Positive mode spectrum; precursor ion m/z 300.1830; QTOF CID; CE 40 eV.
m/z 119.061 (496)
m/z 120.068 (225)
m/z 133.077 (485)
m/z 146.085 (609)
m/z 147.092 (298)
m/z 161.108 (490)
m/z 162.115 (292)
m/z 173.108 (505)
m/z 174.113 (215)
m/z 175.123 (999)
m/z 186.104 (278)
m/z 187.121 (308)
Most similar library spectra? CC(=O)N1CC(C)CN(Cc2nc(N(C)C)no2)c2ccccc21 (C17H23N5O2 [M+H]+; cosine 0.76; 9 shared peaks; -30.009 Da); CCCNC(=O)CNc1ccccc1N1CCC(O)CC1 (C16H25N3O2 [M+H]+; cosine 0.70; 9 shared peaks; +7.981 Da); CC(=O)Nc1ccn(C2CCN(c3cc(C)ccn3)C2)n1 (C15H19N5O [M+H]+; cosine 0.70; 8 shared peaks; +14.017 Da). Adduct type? [M+H]+. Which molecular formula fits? C16H21N5O. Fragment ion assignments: 175.123 C11H15N2+, 173.108 C11H13N2+, 146.085 C9H10N2+. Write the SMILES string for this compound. CC(=O)N1CC(C)CN(Cc2cnnn2C)c2ccccc21.
